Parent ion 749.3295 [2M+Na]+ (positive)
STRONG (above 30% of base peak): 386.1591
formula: C20H21N5O2
instrument: Bruker timsTOF Pro 2
collision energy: 20 eV
ccs: 259.9
